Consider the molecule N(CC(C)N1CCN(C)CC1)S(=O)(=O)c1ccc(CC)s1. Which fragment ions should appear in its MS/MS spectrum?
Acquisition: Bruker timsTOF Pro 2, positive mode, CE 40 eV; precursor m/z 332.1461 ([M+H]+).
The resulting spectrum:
**Major (above 30% of base peak)** 101.1078,174.9888
**Moderate (5-30%)** 70.0656,98.0969,99.0268,127.0217,127.1234,141.1391
CCS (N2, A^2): 175.3
